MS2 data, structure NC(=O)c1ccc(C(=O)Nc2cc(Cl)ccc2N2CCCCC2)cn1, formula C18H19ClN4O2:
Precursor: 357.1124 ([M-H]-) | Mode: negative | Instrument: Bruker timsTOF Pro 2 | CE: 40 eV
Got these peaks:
78.035,140 / 121.041,999 / 165.995,22 /
167.000,21 / 235.063,53 / 314.107,479 /
357.113,204
Ion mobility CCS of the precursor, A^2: 187.3
